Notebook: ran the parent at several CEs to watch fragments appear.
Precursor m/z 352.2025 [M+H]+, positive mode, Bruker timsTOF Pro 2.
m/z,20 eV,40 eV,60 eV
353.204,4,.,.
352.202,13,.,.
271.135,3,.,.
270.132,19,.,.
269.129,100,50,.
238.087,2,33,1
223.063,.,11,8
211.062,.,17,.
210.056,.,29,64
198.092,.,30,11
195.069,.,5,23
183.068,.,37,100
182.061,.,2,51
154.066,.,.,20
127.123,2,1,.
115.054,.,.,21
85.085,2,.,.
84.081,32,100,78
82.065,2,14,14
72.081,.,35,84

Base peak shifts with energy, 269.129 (C16H17N2O2+) first, then 183.068 (C12H9NO+) at the top of the ramp.
1. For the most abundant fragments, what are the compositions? 269.129 C16H17N2O2+; 238.087 C15H12NO2+; 223.063 C14H9NO2+; 211.062 C13H9NO2+; 210.056 C13H8NO2+; 198.092 C13H12NO+; 195.069 C13H9NO+; 183.068 C12H9NO+
2. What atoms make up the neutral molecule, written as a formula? C21H25N3O2
3. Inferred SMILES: COc1ccc2ccccc2c1-c1cc(CN(C)C2CCNCC2)on1
4. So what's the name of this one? N-{[3-(2-methoxynaphthalen-1-yl)-1,2-oxazol-5-yl]methyl}-N-methylpiperidin-4-amine
